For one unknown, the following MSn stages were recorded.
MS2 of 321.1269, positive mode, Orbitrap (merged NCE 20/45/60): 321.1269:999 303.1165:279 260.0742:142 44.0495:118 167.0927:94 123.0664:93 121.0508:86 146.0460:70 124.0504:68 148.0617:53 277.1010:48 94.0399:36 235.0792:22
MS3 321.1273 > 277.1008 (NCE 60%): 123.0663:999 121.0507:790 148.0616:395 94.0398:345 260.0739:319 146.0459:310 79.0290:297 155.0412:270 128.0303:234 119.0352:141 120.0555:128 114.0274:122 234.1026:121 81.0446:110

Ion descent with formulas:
C14H15F2N6O+ -(C2H4O)-> C12H11F2N6+
Q: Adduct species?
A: [M+H]+
Q: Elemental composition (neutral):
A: C14H14F2N6O
Q: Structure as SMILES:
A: Cn1ncc2c(NCCO)nc(Nc3ccc(F)c(F)c3)nc21
